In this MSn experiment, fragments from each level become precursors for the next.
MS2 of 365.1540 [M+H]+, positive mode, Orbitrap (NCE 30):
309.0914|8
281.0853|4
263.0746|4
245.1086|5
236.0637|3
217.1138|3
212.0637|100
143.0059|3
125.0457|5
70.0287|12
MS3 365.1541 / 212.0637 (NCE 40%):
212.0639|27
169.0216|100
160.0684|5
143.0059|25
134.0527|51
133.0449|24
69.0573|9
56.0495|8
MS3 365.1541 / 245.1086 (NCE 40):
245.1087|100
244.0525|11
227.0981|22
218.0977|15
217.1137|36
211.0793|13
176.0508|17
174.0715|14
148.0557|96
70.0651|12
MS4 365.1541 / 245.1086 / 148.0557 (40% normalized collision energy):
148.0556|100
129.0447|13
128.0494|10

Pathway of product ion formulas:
C18H23ClFN4O+, minus C7H11N3O gives C11H12ClFN+
- Best-fit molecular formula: C18H22ClFN4O
- Compound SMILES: CC(C)(C)n1cc(C(=O)N2CCCC2Cc2c(F)cccc2Cl)nn1
